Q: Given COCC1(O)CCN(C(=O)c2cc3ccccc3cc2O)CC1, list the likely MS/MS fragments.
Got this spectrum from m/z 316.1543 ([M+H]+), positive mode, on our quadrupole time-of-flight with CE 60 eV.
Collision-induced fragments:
ABUNDANT (above 30% of base peak):
115.0546
LESS ABUNDANT (5-30%):
171.0446,96.0811
LOW ABUNDANCE (below 5%):
143.0494,89.0388,81.0573
Collision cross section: 175.7
